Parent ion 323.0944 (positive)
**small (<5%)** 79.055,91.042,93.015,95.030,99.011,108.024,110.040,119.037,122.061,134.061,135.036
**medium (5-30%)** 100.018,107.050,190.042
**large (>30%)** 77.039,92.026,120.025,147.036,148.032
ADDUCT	[M+H]+
FORMULA	C17H11FN4O2
SMILES	c1cc2c(cc1F)ncn1nc(-c3ccc(OC)cc3)c(=O)nc21
INSTRUMENT	Bruker timsTOF Pro 2
COLLISION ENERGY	60 eV
CCS	169.1
